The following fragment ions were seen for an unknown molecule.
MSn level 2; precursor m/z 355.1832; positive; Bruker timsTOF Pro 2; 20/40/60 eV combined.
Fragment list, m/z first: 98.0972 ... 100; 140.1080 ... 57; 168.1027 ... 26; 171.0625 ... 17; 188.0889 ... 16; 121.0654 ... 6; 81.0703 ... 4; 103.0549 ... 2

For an [M+H]+ ion, the uncharged species has mass 355.1832 - 1.0073 = 354.1759 Da.
Candidates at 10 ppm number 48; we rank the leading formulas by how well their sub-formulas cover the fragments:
C18H24F2N2O3 +1.2 ppm, 100%
C13H22N8O4 -1.3 ppm, 100%
C15H25F3N2O4 -2.0 ppm, 100%
C21H23FN2O2 +4.4 ppm, 100%
Equally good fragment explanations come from C18H24F2N2O3 and C13H22N8O4. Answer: C18H24F2N2O3, with +1.2 ppm error and RDBE 7.
So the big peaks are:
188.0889 C9H12F2NO+, loss of C9H13NO2
171.0625 C9H9F2O+, loss of C9H16N2O2
140.1080 C8H14NO+, loss of C10H11F2NO2
98.0972 C6H12N+, loss of C12H13F2NO3
81.0703 C6H9+, loss of C12H16F2N2O3
Confirmed: CC(=O)NC1(C(=O)NCCc2ccc(OC(F)F)cc2)CCCCC1 (C18H24F2N2O3).
